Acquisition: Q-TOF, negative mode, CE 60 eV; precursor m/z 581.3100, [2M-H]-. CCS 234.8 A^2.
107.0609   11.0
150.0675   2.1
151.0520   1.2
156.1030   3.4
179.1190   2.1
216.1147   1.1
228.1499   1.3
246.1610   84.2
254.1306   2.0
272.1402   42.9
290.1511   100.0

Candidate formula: C15H21N3O3. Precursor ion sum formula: C30H41N6O6-. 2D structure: O=C(O)CCC1CCCN(C(=O)c2cc(C3CC3)[nH]n2)C1.
